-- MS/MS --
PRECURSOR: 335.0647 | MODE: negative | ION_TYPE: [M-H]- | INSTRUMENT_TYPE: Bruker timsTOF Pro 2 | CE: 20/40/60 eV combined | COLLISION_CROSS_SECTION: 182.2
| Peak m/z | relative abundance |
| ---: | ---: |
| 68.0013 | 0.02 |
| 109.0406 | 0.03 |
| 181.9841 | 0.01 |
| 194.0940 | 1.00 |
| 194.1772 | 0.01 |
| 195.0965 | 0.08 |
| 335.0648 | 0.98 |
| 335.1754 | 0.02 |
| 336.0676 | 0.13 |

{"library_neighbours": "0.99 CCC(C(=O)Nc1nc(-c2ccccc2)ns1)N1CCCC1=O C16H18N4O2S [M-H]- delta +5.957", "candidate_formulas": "C14H16N4O2S2 (+1.5 ppm), C12H16O11 (+8.1 ppm), C12H15F2N2O5P (+9.9 ppm), C11H12N8O3S (-9.9 ppm); 111 CHNOPSFCl formulas within 10 ppm", "formula": "C14H16N4O2S2", "fragments": "109.0406 C5H5N2O-", "rdbe": "9", "groups": "amide, lactam, thiophene", "smiles": "CCC(C(=O)Nc1nc(-c2ccsc2)ns1)N1CCCC1=O"}
